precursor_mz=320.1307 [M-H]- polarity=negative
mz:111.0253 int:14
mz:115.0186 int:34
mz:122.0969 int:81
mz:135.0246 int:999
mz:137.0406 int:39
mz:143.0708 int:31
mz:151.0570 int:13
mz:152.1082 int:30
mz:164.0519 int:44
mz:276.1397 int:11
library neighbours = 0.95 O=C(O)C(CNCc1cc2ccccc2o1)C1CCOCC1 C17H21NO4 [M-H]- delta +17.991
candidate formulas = C17H20FNO4 (+1.1 ppm), C11H21FN5O3P (+4.3 ppm), C15H25F2NS2 (-5.2 ppm), C12H23N3O5S (+6.6 ppm); 36 CHNOPSFCl formulas within 10 ppm
formula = C17H20FNO4
fragments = 164.0519 C9H7FNO-; 137.0406 C8H6FO-; 135.0246 C8H4FO-; 122.0969 C8H12N-; 115.0186 C8H3O-
rdbe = 8
smiles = O=C(O)C(CNCc1cc2cc(F)ccc2o1)C1CCOCC1
instrument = Bruker timsTOF Pro 2
collision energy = 40 eV
ccs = 181.8
